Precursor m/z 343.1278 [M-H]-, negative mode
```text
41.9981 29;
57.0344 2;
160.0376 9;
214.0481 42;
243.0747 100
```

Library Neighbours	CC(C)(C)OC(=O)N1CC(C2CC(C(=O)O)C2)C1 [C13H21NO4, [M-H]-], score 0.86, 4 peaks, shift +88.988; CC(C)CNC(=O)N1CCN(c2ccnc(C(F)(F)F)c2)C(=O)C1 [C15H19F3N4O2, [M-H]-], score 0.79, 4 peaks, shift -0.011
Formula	C16H19F3N2O3
Fragments	243.0747 C11H10F3N2O-, 214.0481 C10H7F3NO-, 160.0376 C7H5F3N-, 41.9981 CNO-
Diagnostic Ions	41.9981 = cyanate
Rdbe	7
Smiles	CC(C)(C)OC(=O)N1CC(C(=O)Nc2cccc(C(F)(F)F)c2)C1
Instrument	Orbitrap ID-X
Collision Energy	NCE 45%
